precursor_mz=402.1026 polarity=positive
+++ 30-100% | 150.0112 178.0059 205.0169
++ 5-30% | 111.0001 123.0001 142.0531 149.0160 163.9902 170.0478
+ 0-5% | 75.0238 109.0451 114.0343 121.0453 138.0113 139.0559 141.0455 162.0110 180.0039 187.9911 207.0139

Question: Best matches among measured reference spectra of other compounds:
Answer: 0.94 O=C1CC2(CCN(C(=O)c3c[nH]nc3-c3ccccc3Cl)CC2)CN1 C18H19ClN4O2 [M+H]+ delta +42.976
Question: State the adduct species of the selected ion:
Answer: [M+H]+
Question: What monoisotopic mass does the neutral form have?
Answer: 401.0942
Question: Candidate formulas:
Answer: C20H17ClFN3O3 (+2.7 ppm), C16H18F6NO2P (-6.5 ppm), C12H23N3O8S2 (+6.6 ppm), C14H20N5O5PS (+7.6 ppm); 180 CHNOPSFCl formulas within 10 ppm
Question: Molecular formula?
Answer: C20H17ClFN3O3
Question: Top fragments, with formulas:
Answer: 162.0110 C9H5ClN+; 139.0559 C8H8FO+; 111.0001 C6H4Cl+
Question: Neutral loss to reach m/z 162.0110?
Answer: C11H13FN2O3
Question: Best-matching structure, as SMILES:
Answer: c1cc(C(CNC(=O)c2c[nH]nc2-c2ccc(Cl)cc2)C(=O)OC)ccc1F
Question: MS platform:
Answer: Bruker timsTOF Pro 2
Question: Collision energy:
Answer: 60 eV
Question: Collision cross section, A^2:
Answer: 186.3
